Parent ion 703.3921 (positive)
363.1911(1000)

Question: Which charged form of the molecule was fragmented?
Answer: [2M+Na]+
Question: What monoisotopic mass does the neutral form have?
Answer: 340.2012
Question: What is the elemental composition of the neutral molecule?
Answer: C18H24N6O
Question: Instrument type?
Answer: Bruker timsTOF Pro 2
Question: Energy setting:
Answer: 20 eV
Question: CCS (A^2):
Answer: 253.1
